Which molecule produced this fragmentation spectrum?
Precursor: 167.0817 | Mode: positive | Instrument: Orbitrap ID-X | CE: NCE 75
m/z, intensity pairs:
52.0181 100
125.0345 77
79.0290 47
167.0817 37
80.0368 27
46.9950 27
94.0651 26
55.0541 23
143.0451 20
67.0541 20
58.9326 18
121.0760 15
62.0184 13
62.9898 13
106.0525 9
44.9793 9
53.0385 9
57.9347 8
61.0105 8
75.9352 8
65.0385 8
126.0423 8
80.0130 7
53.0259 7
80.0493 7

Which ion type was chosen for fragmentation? [M+H]+
Which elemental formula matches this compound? C8H10N2O2
Structural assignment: O=C(O)c1cn2c(n1)CCCC2
